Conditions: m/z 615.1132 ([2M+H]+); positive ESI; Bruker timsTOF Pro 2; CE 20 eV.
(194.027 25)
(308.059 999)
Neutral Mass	307.0514
Formula	C14H13NO5S
Smiles	O=C(O)c1cc2cc(NC(=O)C3COCCO3)ccc2s1
